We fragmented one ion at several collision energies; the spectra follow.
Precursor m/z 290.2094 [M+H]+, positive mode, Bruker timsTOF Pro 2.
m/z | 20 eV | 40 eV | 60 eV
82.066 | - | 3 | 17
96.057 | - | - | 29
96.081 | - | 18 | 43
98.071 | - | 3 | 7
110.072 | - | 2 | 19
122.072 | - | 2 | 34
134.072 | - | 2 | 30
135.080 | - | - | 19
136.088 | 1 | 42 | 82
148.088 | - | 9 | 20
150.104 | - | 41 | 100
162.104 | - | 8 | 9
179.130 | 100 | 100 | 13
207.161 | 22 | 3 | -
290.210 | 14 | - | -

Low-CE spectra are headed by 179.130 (C9H15N4+); high-CE spectra are headed by 150.104 (C8H12N3+).
Determine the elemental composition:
C14H23N7
Can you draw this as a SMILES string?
CCCn1ncnc1CN1CCCCC1c1n[nH]c(C)n1
